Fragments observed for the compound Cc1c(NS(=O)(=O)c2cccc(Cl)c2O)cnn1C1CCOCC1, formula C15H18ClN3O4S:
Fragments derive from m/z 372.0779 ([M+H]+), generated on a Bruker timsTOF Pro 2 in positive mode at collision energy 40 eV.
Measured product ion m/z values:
m/z | intensité [%]
81.046 | 19
85.066 | 21
96.056 | 49
98.072 | 100
110.072 | 60
182.129 | 58
288.022 | 30
300.020 | 36
